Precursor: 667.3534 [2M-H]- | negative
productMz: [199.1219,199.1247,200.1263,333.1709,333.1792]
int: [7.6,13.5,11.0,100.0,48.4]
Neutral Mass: 334.1794
Formula: C20H22N4O
Fragments: 333.1709 C20H21N4O-; 199.1247 C13H15N2-
Smiles: O=C(c1n[nH]c2c1CCC2)N1CCC(c2c[nH]c3ccccc23)CC1
Instrument: Bruker timsTOF Pro 2
Collision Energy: 60 eV
Ccs: 257.8
